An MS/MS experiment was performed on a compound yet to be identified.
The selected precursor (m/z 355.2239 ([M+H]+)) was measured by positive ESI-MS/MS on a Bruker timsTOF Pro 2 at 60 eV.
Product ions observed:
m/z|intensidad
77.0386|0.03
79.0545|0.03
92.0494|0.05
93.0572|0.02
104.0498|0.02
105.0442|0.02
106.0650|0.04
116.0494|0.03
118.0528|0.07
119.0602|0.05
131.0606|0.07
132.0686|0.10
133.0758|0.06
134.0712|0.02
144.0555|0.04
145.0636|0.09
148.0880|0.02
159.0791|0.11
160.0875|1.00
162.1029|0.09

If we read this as [M+H]+, the neutral should be 355.2239 - 1.0073 = 354.2166 Da.
The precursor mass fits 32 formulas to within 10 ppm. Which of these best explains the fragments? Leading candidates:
C19H26N6O -0.5 ppm, 100%
C16H27FN6O2 -3.8 ppm, 98%
C17H31N4O2P -5.2 ppm, 98%
C19H31FN2OS +7.1 ppm, 97%
Equal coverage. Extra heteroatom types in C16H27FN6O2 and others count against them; C19H26N6O stands (-0.5 ppm, RDBE 10).
Proposed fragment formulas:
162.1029 C9H12N3+, loss of C10H15N3O
160.0875 C9H10N3+, loss of C10H17N3O
133.0758 C8H9N2+, loss of C11H18N4O
132.0686 C8H8N2+, loss of C11H19N4O
131.0606 C8H7N2+, loss of C11H20N4O
118.0528 C7H6N2+, loss of C12H21N4O
92.0494 C6H6N+, loss of C13H21N5O
Structural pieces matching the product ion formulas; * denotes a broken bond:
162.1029 *Cc1cnc2c(c1)c(C)nn2C
160.0875 *Cc1cnc2c(c1)c(C)nn2C
This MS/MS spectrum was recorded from C1COC(c2cnn(CC)c2)C(NCc2cnc3c(c2)c(C)nn3C)C1, which has the formula C19H26N6O.
Note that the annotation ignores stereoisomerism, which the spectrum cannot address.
